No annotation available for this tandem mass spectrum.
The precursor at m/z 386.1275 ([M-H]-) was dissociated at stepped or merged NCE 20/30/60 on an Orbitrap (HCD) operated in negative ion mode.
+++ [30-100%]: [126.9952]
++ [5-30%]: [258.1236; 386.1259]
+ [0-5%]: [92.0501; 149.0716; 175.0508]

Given [M-H]-, one obtains M = 386.1275 + 1.0073 = 387.1348 Da.
54 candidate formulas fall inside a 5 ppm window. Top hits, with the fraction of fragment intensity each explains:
C19H22N3O4P 0.0 ppm, 100%
C20H22ClN3O3 -0.5 ppm, 100%
C18H18FN5O4 +1.3 ppm, 100%
In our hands C20H22ClN3O3 and C19H22N3O4P covered the product ions equally; we went with C20H22ClN3O3 (-0.5 ppm, RDBE 11).
Fragment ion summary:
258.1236 C14H16N3O2-, loss of C6H5ClO
175.0508 C9H7N2O2-, loss of C11H14ClNO
126.9952 C6H4ClO-, loss of C14H17N3O2
Substructures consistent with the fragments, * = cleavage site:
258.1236 *C1CCN(C(=O)Nc2cccc(C(=O)NC)c2)CC1
175.0508 *C(=O)Nc1cccc(C(=O)NC)c1
126.9952 *Oc1ccccc1Cl
Our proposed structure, CNC(=O)c1cccc(NC(=O)N2CCC(Oc3ccccc3Cl)CC2)c1, matches the formula C20H22ClN3O3.
What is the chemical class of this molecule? Benzenoids > Benzene and substituted derivatives > N-phenylureas
